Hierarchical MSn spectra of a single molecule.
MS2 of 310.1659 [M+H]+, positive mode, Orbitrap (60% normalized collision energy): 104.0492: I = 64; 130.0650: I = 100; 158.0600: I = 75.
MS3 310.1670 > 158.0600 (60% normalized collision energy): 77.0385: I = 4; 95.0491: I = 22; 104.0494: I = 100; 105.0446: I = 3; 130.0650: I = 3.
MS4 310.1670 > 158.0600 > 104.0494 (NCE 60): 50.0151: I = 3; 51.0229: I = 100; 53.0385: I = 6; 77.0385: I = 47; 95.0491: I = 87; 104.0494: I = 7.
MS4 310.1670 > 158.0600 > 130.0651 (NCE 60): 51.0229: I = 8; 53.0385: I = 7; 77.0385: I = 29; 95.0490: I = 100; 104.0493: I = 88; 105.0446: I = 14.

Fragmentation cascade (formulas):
C17H20N5O+ -(C7H12N4)-> C10H8NO+ -(C3H2O)-> C7H6N+
C17H20N5O+ -(C7H12N4)-> C10H8NO+ -(CO)-> C9H8N+
Question: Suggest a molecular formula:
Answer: C17H19N5O
Question: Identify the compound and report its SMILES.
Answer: c1ccc(-c2ncc(CN3CCCC(n4cncn4)C3)o2)cc1
